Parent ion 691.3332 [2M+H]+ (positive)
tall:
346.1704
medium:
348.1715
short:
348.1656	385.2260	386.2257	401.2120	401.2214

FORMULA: C17H23N5OS
FRAGMENTS: 346.1704 C17H24N5OS+
INSTRUMENT: Bruker timsTOF Pro 2
COLLISION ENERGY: 20 eV
CCS: 263.7
